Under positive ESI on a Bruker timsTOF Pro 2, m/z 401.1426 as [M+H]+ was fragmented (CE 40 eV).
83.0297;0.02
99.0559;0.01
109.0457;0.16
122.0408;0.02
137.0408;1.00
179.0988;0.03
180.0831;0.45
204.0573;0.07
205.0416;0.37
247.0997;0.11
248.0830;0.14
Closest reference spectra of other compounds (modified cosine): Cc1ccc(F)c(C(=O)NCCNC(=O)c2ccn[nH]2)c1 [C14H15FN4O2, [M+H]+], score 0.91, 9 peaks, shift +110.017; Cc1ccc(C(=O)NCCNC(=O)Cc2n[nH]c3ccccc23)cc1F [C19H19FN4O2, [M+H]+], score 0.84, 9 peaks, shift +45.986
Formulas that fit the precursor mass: C15H21F5N4OS (-0.7 ppm), C20H18F2N4O3 (+1.6 ppm), C14H27Cl2FN6S (-6.4 ppm), C15H16F4N8O (-7.5 ppm), C10H21F5N6O3S (+9.3 ppm); 159 CHNOPSFCl formulas within 10 ppm
Formula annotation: C20H18F2N4O3
Connectivity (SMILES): Cc1ccc(C(=O)NCCNC(=O)c2nn(-c3ccc(F)cc3)cc2O)cc1F
